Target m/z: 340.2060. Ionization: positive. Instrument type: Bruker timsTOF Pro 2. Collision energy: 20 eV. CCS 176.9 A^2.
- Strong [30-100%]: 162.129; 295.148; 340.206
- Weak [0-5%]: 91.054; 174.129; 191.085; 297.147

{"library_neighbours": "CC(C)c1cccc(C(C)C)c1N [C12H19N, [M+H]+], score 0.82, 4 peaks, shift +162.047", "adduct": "[M+H]+", "neutral_mass": "339.1980", "candidate_formulas": "C17H29N3O2S (+2.0 ppm), C16H34ClNO2S (-3.4 ppm), C15H31FNO4P (+3.7 ppm), C14H31Cl2N5 (+9.1 ppm); 28 CHNOPSFCl formulas within 10 ppm", "formula": "C17H29N3O2S", "fragments": "295.148 C15H23N2O2S+; 162.129 C11H16N+", "smiles": "CN(C)C(CNC1CCN(S(C)(=O)=O)CC1)Cc1ccccc1"}
